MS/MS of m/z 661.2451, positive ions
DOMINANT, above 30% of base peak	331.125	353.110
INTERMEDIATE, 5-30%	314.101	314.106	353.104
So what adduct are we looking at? [2M+H]+
Which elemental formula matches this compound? C18H16F2N2O2
Precursor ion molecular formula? C36H33F4N4O4+
Which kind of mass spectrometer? Bruker timsTOF Pro 2
Energy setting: 20/40/60 eV combined
Collision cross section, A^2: 247.8
